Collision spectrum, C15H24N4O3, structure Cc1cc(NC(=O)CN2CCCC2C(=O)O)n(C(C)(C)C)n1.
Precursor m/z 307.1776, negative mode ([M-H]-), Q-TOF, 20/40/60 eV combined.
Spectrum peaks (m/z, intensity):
mz|Relative|ion
96.057|30|C4H6N3-
122.035|13|C5H4N3O-
126.055|4|C6H8NO2-
152.119|2|C8H14N3-
179.094|18|C8H11N4O-
207.125|15|C10H15N4O-
235.156|39|C12H19N4O-
263.188|16|C14H23N4O-
307.178|100|C15H23N4O3-
